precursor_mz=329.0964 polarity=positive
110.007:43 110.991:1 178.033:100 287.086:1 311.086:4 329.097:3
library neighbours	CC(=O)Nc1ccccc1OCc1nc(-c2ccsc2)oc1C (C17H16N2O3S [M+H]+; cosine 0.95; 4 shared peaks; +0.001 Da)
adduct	[M+H]+
neutral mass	328.0882
formula	C17H16N2O3S
smiles	CC(=O)Nc1ccccc1OCc1nc(-c2cccs2)oc1C
instrument	Bruker timsTOF Pro 2
collision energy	20/40/60 eV combined
ccs	171.2
